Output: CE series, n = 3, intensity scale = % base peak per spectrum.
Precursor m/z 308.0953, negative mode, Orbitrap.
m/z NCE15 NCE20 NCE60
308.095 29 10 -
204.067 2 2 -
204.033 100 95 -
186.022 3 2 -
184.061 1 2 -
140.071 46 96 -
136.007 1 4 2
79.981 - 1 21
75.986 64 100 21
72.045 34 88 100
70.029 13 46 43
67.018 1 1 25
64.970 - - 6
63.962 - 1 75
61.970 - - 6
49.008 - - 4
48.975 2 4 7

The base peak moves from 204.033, C7H10NO4S-, at the lowest energy to 72.045, C3H6NO-, at the highest.
Precursor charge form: [M-H]-
Which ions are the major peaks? 204.033 C7H10NO4S-, 140.071 C7H10NO2-, 79.981 H2NO2S-, 75.986 CH2NOS-, 72.045 C3H6NO-, 70.029 C3H4NO-, 67.018 C4H3O-, 63.962 O2S-
Molecular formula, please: C15H19NO4S
Predicted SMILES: CC(O)(CNS(=O)(=O)CCc1ccccc1)c1ccco1
